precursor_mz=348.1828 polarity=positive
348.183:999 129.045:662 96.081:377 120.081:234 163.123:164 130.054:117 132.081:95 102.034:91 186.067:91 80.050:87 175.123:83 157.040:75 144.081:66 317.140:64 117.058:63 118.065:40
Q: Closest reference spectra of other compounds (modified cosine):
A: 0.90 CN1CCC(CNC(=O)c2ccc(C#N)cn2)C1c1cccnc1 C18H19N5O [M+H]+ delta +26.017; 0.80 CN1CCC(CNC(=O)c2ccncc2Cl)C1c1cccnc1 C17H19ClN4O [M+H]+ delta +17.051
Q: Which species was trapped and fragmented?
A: [M+H]+
Q: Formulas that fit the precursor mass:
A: C20H21N5O (+2.6 ppm), C16H26FNO6 (+3.2 ppm), C12H28F2N3O4P (-8.7 ppm); 38 CHNOPSFCl formulas within 10 ppm
Q: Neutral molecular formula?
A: C20H21N5O
Q: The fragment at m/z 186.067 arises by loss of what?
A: C10H14N2
Q: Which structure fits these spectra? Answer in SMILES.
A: CN1CCC(CNC(=O)c2cnc3ccccc3n2)C1c1cccnc1
Q: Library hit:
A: N-{[(2R,3S)-1-methyl-2-(pyridin-3-yl)pyrrolidin-3-yl]methyl}quinoxaline-2-carboxamide
Q: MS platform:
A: Bruker timsTOF Pro 2
Q: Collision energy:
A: stepped 20/40/60 eV
Q: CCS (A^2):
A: 190.1
